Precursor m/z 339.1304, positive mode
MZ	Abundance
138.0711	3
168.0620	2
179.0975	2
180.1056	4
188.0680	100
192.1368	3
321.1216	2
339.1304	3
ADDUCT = [M+H]+
FORMULA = C17H17F3N2O2
SMILES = Cc1ccc(NC(=O)NCC(O)c2ccc(C(F)(F)F)cc2)cc1
INSTRUMENT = Orbitrap ID-X
COLLISION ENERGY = NCE 30%
